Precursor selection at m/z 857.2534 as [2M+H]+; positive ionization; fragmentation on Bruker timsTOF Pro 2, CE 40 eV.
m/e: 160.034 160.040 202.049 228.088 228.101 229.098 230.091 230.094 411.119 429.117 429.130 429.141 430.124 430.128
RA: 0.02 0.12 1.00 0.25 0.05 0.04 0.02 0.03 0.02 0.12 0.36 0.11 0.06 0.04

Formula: C22H16N6O4
Smiles: O=C(CCN1C(=O)c2ccccc2C1=O)Nc1ccc(-n2ncc3c(=O)[nH]cnc32)cc1
